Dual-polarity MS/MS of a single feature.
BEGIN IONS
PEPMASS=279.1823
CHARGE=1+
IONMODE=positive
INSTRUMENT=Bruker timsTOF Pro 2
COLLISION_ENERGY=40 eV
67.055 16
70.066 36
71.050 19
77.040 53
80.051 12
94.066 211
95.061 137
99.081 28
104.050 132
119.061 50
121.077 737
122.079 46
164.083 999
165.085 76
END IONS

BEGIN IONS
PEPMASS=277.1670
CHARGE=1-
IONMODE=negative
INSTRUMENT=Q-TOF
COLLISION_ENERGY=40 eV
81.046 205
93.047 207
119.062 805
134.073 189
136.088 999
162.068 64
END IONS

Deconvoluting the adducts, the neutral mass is 278.1750 from 279.1823 as [M+H]+; 278.1743 from 277.1670 as [M-H]-.
MolecularFormula: C14H22N4O2
Which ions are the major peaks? from the [M-H]- precursor, 136.088 C7H10N3-; 134.073 C7H8N3-; 119.062 C7H7N2-; 93.047 C5H5N2-; 81.046 C4H5N2-
SMILES: CCOC1CC(NC(=O)NC2CCc3[nH]cnc3C2)C1
